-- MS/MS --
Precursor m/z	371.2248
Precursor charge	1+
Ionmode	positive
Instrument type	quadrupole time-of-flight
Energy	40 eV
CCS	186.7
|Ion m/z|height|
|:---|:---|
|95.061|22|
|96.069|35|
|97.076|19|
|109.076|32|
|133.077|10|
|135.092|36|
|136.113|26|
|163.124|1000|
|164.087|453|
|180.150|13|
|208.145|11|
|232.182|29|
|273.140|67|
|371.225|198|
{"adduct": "[M+H]+", "formula": "C21H27FN4O", "smiles": "Cn1ccnc1CC1CCN(C2CCCN(c3cccc(F)c3)C2=O)CC1"}
